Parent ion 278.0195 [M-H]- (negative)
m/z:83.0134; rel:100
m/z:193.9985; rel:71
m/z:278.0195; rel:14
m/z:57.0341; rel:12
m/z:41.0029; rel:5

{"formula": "C11H9ClF3NO2", "fragments": "193.9985 C7H4ClF3N-, 83.0134 C4H3O2-, 57.0341 C3H5O-, 41.0029 C2HO-", "groups": "amide, ketone, benzene ring, trifluoromethyl, aryl chloride", "smiles": "FC(F)(F)c1cc(NC(=O)CC(C)=O)ccc1Cl", "name": "Fasentin", "instrument": "Orbitrap ID-X", "collision_energy": "NCE 20/30/60 merged"}
